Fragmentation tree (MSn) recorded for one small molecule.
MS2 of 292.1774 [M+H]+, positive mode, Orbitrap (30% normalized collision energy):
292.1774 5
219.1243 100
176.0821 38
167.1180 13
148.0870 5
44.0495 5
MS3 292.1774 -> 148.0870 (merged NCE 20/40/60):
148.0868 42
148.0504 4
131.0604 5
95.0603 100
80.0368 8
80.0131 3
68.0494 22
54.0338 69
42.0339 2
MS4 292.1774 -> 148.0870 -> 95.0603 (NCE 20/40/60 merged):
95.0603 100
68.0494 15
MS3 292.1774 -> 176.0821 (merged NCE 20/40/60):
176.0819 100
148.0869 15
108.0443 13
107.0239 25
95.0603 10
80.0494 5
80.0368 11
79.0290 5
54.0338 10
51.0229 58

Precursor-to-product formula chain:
C14H22N5O2+ -(C6H12N2O2)-> C8H10N3+ -(C3H3N)-> C5H7N2+
C14H22N5O2+ -(C5H12N2O)-> C9H10N3O+
formula	C14H21N5O2
smiles	CN(C)C(=O)CN1CCC(NC(=O)c2ccnnc2)CC1
